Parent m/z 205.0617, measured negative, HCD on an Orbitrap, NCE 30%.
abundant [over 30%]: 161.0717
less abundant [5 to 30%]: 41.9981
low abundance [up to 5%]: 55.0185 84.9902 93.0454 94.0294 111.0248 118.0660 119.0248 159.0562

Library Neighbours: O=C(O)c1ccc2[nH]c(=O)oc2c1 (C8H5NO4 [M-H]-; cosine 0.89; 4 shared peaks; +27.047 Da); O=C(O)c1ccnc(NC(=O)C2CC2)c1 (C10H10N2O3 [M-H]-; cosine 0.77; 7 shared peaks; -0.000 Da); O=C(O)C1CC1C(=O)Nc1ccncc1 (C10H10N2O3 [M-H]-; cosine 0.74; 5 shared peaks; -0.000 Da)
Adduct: [M-H]-
Neutral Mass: 206.0691
Candidate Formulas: C8H12F2N2S (+0.2 ppm), C10H10N2O3 (-0.8 ppm), C5H11ClN6O (+3.3 ppm)
Formula: C10H10N2O3
Fragments: 161.0717 C9H9N2O-; 159.0562 C9H7N2O-; 55.0185 C3H3O-; 41.9981 CNO-
Diagnostic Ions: 41.9981 = cyanate
Groups: carboxylic acid
Smiles: CC1(C(=O)O)CC(=O)N=C2C=CC=CN21
